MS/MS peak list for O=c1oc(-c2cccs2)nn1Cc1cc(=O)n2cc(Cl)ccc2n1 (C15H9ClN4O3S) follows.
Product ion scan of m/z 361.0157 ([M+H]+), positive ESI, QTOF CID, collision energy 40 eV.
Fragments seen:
219.020	100
111.995	81
179.001	77
134.006	68
218.012	64
272.005	64
180.033	61
193.017	48
153.022	40
192.010	35
317.026	31
284.046	27
190.017	24
165.022	23
Ion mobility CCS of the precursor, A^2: 180.1
